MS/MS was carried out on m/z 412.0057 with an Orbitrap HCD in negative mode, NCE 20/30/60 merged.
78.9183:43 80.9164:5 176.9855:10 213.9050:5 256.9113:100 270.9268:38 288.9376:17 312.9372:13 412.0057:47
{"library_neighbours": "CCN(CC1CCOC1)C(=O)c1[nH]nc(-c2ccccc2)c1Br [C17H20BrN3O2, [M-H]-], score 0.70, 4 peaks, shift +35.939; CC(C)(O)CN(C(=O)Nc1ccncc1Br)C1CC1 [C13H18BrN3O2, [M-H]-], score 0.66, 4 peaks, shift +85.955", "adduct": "[M-H]-", "neutral_mass": "413.0142", "formula": "C16H17BrClN3O3", "precursor_ion": "C16H16BrClN3O3-", "diagnostic_ions": "78.9183 = bromide", "class": "Diazanaphthalenes / Benzodiazines", "np_class": "Alkaloids / Anthranilic acid alkaloids", "groups": "ketone; alcohol; secondary amine; benzene ring; piperidine; pyrimidine; aryl chloride", "name": "Halofuginone", "smiles": "c12cc(Cl)c(Br)cc1ncn(CC(=O)CC1NCCCC1O)c2=O"}
